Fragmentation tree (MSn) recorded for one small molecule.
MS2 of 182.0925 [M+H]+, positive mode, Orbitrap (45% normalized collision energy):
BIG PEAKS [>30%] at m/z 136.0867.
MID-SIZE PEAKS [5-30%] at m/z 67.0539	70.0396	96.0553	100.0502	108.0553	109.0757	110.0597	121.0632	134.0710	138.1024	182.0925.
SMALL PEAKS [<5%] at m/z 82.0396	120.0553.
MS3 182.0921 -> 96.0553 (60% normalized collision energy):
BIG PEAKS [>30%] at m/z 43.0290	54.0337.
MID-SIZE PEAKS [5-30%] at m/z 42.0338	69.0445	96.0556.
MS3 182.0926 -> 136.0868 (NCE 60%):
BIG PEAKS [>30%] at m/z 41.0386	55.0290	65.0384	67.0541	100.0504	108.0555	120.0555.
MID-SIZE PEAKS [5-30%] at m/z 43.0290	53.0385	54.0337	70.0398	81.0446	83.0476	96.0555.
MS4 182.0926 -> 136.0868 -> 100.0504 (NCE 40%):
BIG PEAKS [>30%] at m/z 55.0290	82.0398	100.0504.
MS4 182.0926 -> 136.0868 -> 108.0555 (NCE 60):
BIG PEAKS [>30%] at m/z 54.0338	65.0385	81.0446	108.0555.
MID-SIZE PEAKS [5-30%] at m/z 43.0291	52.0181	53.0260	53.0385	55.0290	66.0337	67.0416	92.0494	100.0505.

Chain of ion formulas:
C8H12N3O2+ -(C4H6O2)-> C4H6N3+
C8H12N3O2+ -(CH2O2)-> C7H10N3+ -(C2H4)-> C5H6N3+
1. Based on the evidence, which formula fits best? C8H11N3O2
2. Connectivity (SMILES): O=C(O)C1CCc2nncn2CC1
